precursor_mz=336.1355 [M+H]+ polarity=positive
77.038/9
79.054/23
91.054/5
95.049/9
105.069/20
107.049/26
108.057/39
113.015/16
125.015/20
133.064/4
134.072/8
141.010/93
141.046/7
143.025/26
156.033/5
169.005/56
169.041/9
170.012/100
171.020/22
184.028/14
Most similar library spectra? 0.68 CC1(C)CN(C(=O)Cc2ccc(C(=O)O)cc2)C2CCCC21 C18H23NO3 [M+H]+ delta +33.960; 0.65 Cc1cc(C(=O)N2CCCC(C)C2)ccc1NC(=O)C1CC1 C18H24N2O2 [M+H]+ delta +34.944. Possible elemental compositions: C16H18FN3O4 (+0.3 ppm), C18H22ClNO3 (-1.8 ppm), C17H14FN7 (-3.7 ppm); 30 CHNOPSFCl formulas within 5 ppm. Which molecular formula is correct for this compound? C18H22ClNO3. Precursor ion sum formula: C18H23ClNO3+. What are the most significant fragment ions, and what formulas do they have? 171.020 C8H8ClO2+, 170.012 C8H7ClO2+, 169.005 C8H6ClO2+, 143.025 C7H8ClO+, 141.010 C7H6ClO+, 125.015 C7H6Cl+, 107.049 C7H7O+, 79.054 C6H7+. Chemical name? 2-[(5-chloro-2-ethoxy-3-methoxybenzyl)amino]-1-phenylethanol. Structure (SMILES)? CCOc1c(CNCC(O)c2ccccc2)cc(Cl)cc1OC. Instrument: Orbitrap ID-X. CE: 60% (normalized).
